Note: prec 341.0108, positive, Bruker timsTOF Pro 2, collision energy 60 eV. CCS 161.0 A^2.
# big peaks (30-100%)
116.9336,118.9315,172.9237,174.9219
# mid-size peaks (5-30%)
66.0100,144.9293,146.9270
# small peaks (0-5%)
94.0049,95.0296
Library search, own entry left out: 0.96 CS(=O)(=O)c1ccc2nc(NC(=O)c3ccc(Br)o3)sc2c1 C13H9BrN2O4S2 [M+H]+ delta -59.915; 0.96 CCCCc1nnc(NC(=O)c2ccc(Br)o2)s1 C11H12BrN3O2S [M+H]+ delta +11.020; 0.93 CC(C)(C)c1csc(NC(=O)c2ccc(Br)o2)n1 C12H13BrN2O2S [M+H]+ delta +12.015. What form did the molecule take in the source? [M+H]+. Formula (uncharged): C11H12BrF3N2O2. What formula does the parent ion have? C11H13BrF3N2O2+. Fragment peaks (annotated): 172.9237 C5H2BrO2+; 116.9336 C3H2Br+; 66.0100 C4H2O+. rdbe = 5. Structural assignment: NC1CCC(C(F)(F)F)N(C(=O)c2ccc(Br)o2)C1.
